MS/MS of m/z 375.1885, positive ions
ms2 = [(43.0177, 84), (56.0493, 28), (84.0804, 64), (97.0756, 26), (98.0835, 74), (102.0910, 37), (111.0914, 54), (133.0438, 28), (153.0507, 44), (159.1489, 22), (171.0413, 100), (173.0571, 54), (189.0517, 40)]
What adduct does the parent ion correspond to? [M+H]+
Composition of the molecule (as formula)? C18H25F3N2O3
Fragmentation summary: 171.0413 C9H6F3+; 111.0914 C6H11N2+; 98.0835 C5H10N2+; 84.0804 C5H10N+; 43.0177 C2H3O+
Total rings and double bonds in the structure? 6
What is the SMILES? CC(O)CN1CCN(C(=O)C(C)(O)c2ccccc2C(F)(F)F)CC1C
Which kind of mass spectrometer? Orbitrap ID-X
Energy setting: NCE 60
